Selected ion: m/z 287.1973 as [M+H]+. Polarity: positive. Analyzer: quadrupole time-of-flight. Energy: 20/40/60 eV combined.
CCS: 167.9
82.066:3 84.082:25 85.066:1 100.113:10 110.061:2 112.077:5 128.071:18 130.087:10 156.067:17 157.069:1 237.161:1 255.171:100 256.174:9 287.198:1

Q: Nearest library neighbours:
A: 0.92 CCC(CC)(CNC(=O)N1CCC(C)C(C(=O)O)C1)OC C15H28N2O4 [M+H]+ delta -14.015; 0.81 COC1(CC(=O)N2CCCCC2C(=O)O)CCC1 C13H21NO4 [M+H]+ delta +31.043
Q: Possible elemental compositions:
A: C15H22N6 (-2.0 ppm), C14H26N2O4 (+2.7 ppm), C12H23FN6O (-6.0 ppm), C14H27ClN4 (-8.4 ppm); 8 CHNOPSFCl formulas within 10 ppm
Q: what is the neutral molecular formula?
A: C14H26N2O4
Q: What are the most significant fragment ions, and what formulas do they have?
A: 255.171 C13H23N2O3+; 128.071 C6H10NO2+; 84.082 C5H10N+
Q: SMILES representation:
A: CCC(CC)(CNC(=O)N1CCC(C)(C(=O)O)C1)OC
